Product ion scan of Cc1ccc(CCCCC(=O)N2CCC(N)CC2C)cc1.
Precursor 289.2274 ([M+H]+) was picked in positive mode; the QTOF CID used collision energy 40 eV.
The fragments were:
70.065, 2 [C4H8N+]; 81.069, 2 [C6H9+]; 91.054, 8 [C7H7+]; 98.097, 100 [C6H12N+]; 105.070, 25 [C8H9+]; 115.054, 2 [C9H7+]; 116.065, 3 [C9H8+]; 129.071, 3 [C10H9+]; 131.086, 65 [C10H11+]
Collision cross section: 169.9
